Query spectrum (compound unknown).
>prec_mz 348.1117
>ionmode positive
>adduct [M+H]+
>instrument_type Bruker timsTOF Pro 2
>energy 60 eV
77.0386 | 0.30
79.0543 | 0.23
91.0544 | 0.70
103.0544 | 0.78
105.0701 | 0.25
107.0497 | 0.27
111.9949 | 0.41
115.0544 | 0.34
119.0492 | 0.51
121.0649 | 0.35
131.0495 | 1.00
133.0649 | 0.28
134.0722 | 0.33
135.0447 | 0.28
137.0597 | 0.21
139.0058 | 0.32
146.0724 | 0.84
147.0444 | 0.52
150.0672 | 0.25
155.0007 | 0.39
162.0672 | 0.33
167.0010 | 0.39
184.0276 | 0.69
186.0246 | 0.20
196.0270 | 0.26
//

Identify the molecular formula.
C17H18ClN3O3
Inferred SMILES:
COc1cc2c(cc1OC)CN(c1ncc(C(N)=O)cc1Cl)CC2
